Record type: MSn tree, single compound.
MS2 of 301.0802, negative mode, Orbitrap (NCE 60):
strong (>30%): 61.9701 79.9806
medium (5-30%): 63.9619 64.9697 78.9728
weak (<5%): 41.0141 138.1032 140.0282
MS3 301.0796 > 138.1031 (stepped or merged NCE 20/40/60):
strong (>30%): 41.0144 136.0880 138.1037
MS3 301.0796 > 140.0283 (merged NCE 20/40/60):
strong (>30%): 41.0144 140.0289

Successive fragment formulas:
C11H17N4O2S2- -(C6H11NO2S)-> C5H6N3S-
ADDUCT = [M-H]-
FORMULA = C11H18N4O2S2
SMILES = NS(=O)(=O)CC1CCCN(c2nc(C3CC3)ns2)C1
